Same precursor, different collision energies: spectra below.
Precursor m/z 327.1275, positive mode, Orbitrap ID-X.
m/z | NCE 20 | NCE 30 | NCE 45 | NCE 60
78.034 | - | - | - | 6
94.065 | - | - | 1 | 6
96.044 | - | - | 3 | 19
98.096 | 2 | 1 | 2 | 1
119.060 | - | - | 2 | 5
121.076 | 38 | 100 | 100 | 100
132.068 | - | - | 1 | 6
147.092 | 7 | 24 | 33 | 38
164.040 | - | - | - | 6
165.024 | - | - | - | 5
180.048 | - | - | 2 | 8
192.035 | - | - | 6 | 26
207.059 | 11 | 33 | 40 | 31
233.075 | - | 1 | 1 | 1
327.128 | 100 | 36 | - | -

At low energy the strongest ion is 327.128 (C17H19N4OS+), but at high energy 121.076 (C7H9N2+) outgrows it.
Which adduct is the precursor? [M+H]+. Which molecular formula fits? C17H18N4OS. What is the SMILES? COc1ccc2sc(N3CCN(c4ccccn4)CC3)nc2c1.
